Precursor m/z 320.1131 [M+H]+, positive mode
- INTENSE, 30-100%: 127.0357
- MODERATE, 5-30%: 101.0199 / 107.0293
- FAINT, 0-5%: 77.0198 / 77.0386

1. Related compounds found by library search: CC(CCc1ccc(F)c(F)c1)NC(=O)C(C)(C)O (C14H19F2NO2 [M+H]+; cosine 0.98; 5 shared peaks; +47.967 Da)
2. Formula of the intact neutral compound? C14H19F2NO3S
3. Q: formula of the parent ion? C14H20F2NO3S+
4. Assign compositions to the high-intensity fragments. 127.0357 C7H5F2+, 107.0293 C7H4F+
5. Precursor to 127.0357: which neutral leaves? C7H15NO3S
6. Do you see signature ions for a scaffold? 77.0386 = phenyl
7. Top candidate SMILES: COCCN(Cc1cccc(F)c1F)C1CCS(=O)(=O)C1
8. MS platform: Bruker timsTOF Pro 2
9. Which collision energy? 60 eV
10. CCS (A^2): 165.5
